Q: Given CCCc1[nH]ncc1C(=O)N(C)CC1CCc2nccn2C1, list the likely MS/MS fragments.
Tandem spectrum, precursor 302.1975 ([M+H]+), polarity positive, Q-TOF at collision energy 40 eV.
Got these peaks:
81.0454 33
95.0612 61
109.0400 61
109.0766 42
119.0611 106
121.0766 36
123.0925 22
133.0767 24
135.0923 503
137.0712 999
153.1029 21
166.1345 152
284.1874 23
302.1988 151
CCS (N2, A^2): 174.0
